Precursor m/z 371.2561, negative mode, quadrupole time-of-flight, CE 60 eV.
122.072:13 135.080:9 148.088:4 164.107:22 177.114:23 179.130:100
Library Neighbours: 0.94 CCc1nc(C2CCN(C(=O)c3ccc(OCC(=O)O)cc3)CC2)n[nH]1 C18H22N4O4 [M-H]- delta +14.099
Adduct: [M-H]-
Formula: C20H32N6O
Fragments: 179.130 C9H15N4-, 177.114 C9H13N4-, 164.107 C10H14NO-, 148.088 C8H10N3-, 122.072 C6H8N3-
Smiles: CCc1nc(C2CCN(C(=O)Cc3c(C)nn(CC(C)C)c3C)CC2)n[nH]1
